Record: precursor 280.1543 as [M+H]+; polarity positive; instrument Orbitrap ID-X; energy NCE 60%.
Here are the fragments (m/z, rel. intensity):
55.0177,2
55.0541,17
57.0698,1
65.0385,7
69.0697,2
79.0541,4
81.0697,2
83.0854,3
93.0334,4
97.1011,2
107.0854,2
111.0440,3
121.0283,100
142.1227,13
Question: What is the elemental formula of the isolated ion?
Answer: C15H22NO4+
Question: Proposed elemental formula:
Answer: C15H21NO4
Question: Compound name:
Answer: Salcaprozic acid
Question: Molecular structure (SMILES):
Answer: O=C(O)CCCCCCCNC(=O)c1ccccc1O
